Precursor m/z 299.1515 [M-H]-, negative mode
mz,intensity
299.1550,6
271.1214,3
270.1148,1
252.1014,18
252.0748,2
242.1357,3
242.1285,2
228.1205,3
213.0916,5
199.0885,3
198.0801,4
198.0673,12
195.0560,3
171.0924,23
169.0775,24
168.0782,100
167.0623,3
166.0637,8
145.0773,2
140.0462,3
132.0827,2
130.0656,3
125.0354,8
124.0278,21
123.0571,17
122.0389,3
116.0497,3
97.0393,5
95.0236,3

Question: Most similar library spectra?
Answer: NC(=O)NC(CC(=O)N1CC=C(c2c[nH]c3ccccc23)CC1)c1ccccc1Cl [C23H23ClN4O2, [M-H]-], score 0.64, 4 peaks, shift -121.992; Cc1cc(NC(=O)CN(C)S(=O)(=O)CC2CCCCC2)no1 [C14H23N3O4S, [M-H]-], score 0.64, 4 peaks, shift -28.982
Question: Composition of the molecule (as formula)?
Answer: C16H20N4O2
Question: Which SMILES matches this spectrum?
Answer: CCN(C(=O)c1cc(O)n(C)n1)C1CCCc2cccnc21
Question: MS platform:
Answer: Bruker timsTOF Pro 2
Question: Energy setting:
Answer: 40 eV
Question: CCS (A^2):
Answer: 178.3
